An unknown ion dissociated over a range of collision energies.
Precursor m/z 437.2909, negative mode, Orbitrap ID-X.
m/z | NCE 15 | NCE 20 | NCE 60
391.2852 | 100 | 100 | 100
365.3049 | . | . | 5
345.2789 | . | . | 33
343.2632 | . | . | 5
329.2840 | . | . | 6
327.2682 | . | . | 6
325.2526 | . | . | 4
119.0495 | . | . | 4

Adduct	[M+HCOO]-
Fragments	391.2852 C24H39O4-, 345.2789 C23H37O2-
Formula	C24H40O4
Name	Isodeoxycholic acid
Smiles	CC(CCC(=O)O)C1CCC2C3C(O)CC4CCCCC4(C)C3CC(O)C12C
